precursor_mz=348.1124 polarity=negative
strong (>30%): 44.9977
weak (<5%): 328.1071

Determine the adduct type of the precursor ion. [M+HCOO]-
MONOISOTOPIC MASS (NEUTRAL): 303.1138
Formula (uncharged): C16H18ClN3O
How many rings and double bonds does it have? 9
Best-matching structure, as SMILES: c1nn(C)cc1C1CC1C(=O)NCCc1ccc(Cl)cc1
Instrument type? Orbitrap ID-X
CE: NCE 15
